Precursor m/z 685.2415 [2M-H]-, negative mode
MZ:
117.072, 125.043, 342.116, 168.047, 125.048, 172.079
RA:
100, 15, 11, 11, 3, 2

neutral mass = 343.1242
formula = C19H21NO3S
smiles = CCc1sc(C(=O)N2CC(C(=O)O)C(c3ccccc3)C2)cc1C
instrument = Bruker timsTOF Pro 2
collision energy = 60 eV
ccs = 258.8
